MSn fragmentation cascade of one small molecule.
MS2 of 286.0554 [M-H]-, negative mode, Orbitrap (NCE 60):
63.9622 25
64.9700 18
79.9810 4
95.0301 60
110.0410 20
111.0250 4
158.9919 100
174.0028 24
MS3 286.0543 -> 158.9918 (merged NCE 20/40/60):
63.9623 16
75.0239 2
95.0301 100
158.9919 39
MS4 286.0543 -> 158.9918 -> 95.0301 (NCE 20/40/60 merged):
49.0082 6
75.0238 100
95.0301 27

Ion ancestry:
C12H13FNO4S- -(C6H9NO2)-> C6H4FO2S- -(O2S)-> C6H4F-
1. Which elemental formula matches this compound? C12H14FNO4S
2. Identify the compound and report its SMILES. O=C(O)C1CCN(S(=O)(=O)c2ccc(F)cc2)CC1
